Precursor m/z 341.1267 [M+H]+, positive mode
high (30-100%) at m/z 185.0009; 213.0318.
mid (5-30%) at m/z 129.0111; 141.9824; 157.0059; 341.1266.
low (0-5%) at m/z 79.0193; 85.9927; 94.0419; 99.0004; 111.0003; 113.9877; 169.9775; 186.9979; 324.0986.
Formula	C16H21ClN2O4
Precursor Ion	C16H22ClN2O4+
Fragments	213.0318 C10H10ClO3+, 185.0009 C8H6ClO3+, 157.0059 C7H6ClO2+, 129.0111 C6H6ClO+
Smiles	CCOc1c(Cl)cc(C(=O)N2CC(C)C(C(N)=O)C2)cc1OC
Instrument	Bruker timsTOF Pro 2
Collision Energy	20/40/60 eV combined
Ccs	181.7
